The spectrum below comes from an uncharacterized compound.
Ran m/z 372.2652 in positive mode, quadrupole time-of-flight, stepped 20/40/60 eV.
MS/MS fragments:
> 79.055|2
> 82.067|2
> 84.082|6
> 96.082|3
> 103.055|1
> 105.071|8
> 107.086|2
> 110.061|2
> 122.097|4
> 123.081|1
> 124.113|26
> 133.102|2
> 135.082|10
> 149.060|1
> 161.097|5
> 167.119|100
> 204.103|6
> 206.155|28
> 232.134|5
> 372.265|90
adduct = [M+H]+
formula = C22H33N3O2
smiles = Cc1ccc(OC2CCN(C(=O)NC3CCN(C4CC4)CC3)CC2)cc1C
name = N-(1-cyclopropylpiperidin-4-yl)-4-(3,4-dimethylphenoxy)piperidine-1-carboxamide
